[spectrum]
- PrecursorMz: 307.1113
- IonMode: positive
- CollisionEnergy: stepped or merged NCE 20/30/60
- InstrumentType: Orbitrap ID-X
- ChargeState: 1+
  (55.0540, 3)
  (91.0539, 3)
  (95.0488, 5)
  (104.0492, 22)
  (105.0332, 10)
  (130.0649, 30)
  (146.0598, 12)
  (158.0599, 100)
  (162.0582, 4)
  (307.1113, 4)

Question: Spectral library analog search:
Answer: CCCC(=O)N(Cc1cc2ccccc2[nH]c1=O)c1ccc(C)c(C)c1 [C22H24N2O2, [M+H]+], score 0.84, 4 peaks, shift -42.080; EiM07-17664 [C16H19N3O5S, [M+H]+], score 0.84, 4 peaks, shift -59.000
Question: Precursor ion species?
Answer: [M+H]+
Question: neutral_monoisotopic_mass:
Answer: 306.1038
Question: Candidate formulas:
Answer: C15H18N2O3S (+0.7 ppm), C13H20F2N2S2 (+1.4 ppm), C12H19FN2O4S (-3.0 ppm); 27 CHNOPSFCl formulas within 5 ppm
Question: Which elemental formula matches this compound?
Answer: C15H18N2O3S
Question: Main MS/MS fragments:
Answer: 162.0582 C6H12NO2S+; 158.0599 C10H8NO+; 146.0598 C9H8NO+; 130.0649 C9H8N+
Question: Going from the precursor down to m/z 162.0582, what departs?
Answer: C9H7NO
Question: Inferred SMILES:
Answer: CN(Cc1cnc(-c2ccccc2)o1)C1CCS(=O)(=O)C1
